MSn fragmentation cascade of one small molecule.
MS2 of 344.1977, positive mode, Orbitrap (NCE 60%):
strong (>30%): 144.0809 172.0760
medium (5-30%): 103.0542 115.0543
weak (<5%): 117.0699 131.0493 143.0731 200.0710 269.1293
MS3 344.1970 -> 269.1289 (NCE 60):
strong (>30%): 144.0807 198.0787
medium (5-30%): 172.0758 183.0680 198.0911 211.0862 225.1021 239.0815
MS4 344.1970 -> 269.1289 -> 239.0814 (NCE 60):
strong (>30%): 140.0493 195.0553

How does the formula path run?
C19H26N3O3+ -(C3H9NO)-> C16H17N2O2+ -(C2H6)-> C14H11N2O2+
Adduct: [M+H]+
What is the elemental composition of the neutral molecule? C19H25N3O3
What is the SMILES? Cc1c(C(=O)N2CCN(CC(C)O)CC2)c2ccccc2n(C)c1=O
